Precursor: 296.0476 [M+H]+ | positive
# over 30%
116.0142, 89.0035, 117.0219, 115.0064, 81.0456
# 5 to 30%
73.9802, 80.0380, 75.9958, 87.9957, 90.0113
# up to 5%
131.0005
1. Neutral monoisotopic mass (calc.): 295.0394
2. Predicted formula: C9H14ClN3O4S
3. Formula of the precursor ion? C9H15ClN3O4S+
4. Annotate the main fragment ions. 117.0219 C4H6ClN2+, 81.0456 C4H5N2+, 80.0380 C4H4N2+
5. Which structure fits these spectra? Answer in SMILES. CC(C)N(CC(=O)O)S(=O)(=O)c1c(Cl)cnn1C
6. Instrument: Bruker timsTOF Pro 2
7. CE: 60 eV
8. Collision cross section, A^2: 156.3
